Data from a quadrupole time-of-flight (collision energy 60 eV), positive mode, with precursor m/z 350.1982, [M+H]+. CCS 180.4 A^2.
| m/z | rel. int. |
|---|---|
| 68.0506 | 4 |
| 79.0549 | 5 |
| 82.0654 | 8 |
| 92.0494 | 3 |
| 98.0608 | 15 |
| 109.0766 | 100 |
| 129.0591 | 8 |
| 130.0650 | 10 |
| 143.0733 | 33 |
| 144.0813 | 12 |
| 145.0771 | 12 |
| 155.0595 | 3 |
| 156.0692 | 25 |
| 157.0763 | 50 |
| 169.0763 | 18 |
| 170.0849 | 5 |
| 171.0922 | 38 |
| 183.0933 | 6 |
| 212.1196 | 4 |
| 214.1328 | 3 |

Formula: C20H23N5O
Precursor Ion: C20H24N5O+
Fragments: 171.0922 C11H11N2+; 169.0763 C11H9N2+; 157.0763 C10H9N2+; 156.0692 C10H8N2+; 109.0766 C6H9N2+
Smiles: Cc1cc(C)n(CC(=O)N2CCN(c3ccnc4ccccc34)CC2)n1
